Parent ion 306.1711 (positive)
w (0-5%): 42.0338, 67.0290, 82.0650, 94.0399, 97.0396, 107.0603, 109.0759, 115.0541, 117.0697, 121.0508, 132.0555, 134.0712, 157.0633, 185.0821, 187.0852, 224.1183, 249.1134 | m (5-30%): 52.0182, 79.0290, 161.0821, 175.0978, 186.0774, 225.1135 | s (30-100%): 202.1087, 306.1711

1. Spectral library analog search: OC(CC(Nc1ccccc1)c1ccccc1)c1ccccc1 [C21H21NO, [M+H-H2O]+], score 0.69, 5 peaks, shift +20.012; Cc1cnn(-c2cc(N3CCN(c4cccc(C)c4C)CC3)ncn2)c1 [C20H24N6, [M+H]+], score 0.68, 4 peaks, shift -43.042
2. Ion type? [M+H]+
3. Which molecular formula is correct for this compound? C18H19N5
4. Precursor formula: C18H20N5+
5. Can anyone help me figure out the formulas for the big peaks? 202.1087 C10H12N5+; 175.0978 C9H11N4+; 79.0290 C4H3N2+
6. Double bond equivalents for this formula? 12
7. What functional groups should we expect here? benzene ring, pyrazole
8. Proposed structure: Cc1cc(C)n(-c2nccnc2N2CCc3ccccc3C2)n1
9. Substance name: 2-[3-(3,5-dimethyl-1H-pyrazol-1-yl)pyrazin-2-yl]-1,2,3,4-tetrahydroisoquinoline
10. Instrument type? Orbitrap ID-X, MSn scans merged into one pseudo-MS2
11. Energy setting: merged NCE 20/40/45/60
